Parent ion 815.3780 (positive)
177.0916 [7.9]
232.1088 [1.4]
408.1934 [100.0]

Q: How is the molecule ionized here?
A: [2M+H]+
Q: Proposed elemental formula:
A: C23H25N3O4
Q: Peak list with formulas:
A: 408.1934 C23H26N3O4+; 177.0916 C11H13O2+
Q: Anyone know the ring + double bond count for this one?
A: 13
Q: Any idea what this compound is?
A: N-[2-(2,3-dihydro-1,4-benzodioxin-6-yl)propan-2-yl]-3-(8-methyl-4-oxo-3,4-dihydroquinazolin-3-yl)propanamide
Q: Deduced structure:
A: Cc1cccc2c(=O)n(CCC(=O)NC(C)(C)c3ccc4c(c3)OCCO4)cnc12
Q: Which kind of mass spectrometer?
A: Bruker timsTOF Pro 2
Q: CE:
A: 40 eV
Q: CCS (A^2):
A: 264.4
